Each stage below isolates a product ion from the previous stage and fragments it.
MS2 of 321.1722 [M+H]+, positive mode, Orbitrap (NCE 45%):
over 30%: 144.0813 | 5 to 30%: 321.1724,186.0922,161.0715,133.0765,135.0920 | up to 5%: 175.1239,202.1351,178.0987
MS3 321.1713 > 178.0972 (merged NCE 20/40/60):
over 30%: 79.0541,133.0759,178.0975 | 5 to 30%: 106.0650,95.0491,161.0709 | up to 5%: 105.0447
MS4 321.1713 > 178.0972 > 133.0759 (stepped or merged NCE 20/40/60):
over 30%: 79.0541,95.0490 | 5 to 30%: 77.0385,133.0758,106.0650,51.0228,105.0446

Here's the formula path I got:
C19H21N4O+ -(C10H9N)-> C9H12N3O+ -(CH3NO)-> C8H9N2+
Formula	C19H20N4O
Smiles	O=C(NCCc1c[nH]c2ccccc12)c1ncnc2c1CCCC2
